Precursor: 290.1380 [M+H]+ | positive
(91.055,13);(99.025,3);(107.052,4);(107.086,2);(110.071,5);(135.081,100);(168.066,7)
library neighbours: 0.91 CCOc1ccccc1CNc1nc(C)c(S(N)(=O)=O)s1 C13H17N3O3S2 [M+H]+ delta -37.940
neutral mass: 289.1314
candidate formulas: C11H19F4NO3 (+2.1 ppm), C16H19NO4 (-2.4 ppm), C7H21FN5O4P (-2.8 ppm), C9H16F5N5 (-6.4 ppm), C12H15N7O2 (+6.9 ppm); 22 CHNOPSFCl formulas within 10 ppm
formula: C16H19NO4
groups: carboxylic acid, amide, benzene ring
smiles: O=C(O)C1(C(=O)NCc2ccccc2OCC)CC=CC1
instrument: Bruker timsTOF Pro 2
collision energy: 20 eV
ccs: 163.8
